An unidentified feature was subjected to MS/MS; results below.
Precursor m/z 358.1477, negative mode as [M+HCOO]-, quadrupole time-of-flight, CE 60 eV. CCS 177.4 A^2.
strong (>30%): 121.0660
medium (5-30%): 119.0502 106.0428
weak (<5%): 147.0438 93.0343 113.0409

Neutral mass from [M+HCOO]-: 358.1477 - 44.9982 = 313.1495 Da.
With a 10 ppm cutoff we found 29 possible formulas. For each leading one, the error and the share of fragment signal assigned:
C11H19N7O4 -1.1 ppm, 100%
C19H23NOS -1.7 ppm, 100%
C16H21F2NO3 +1.7 ppm, 100%
C14H18F3N5 -6.2 ppm, 100%
C22H19NO +9.0 ppm, 100%
Equal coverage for C16H21F2NO3 and C11H19N7O4 in the MS/MS; the formula we report is C16H21F2NO3 (+1.7 ppm, RDBE 6).
Assign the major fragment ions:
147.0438 C9H7O2-, loss of C8H15F2NO3
121.0660 C8H9O-, loss of C9H13F2NO4
119.0502 C8H7O-, loss of C9H15F2NO4
106.0428 C7H6O-, loss of C10H16F2NO4
93.0343 C6H5O-, loss of C11H17F2NO4
The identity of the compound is CC(C(=O)NCC1(O)CCC(F)(F)CC1)c1cccc(O)c1, formula C16H21F2NO3.
